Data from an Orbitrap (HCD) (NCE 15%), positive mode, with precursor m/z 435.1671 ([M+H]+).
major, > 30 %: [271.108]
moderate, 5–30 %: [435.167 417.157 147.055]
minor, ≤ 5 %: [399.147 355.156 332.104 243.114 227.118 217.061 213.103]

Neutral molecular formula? C23H22N4O5. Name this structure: Tryptoquivaline Q. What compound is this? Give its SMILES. CC1(C)NC2N(C1=O)c1ccccc1C2(O)CC(C(=O)O)n1cnc2ccccc2c1=O.
